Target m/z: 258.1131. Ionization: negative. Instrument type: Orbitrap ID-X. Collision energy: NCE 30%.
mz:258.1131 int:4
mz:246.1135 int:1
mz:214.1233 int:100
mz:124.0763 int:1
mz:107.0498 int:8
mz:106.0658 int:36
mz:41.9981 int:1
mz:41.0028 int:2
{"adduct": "[M-H]-", "formula": "C15H17NO3", "fragments": "214.1233 C14H16NO-, 107.0498 C7H7O-, 106.0658 C7H8N-", "smiles": "Cc1ccc(NC(=O)C2C3CCCC32)cc1C(=O)O"}
